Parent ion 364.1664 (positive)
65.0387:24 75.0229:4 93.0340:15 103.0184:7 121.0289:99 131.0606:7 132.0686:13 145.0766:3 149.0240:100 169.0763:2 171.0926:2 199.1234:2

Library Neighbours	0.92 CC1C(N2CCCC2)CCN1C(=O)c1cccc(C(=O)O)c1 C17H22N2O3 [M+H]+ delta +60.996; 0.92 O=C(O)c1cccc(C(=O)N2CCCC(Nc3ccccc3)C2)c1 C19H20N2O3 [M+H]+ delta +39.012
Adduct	[M+H]+
Neutral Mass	363.1583
Formula	C21H21N3O3
Precursor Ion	C21H22N3O3+
Fragments	149.0240 C8H5O3+, 132.0686 C8H8N2+, 131.0606 C8H7N2+, 121.0289 C7H5O2+, 103.0184 C7H3O+, 93.0340 C6H5O+, 75.0229 C6H3+, 65.0387 C5H5+
Groups	carboxylic acid; amide; benzene ring; piperidine; imidazole
Smiles	O=C(O)c1ccc(C(=O)N2CCC(Cc3nc4ccccc4[nH]3)CC2)cc1
Instrument	Bruker timsTOF Pro 2
Collision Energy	60 eV
Ccs	191.3
